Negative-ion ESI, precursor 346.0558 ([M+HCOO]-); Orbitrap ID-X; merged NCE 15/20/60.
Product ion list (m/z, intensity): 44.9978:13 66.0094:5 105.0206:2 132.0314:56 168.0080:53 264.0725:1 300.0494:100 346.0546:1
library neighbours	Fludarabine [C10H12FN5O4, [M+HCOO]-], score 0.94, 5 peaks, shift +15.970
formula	C10H12ClN5O4
neutral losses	CH2O2 (formic acid from the adduct) to 300.0494
class	Nucleosides, nucleotides, and analogues / Purine nucleosides
name	2-Chloroadenosine
smiles	Nc1nc(Cl)nc2c1ncn2C1OC(CO)C(O)C1O
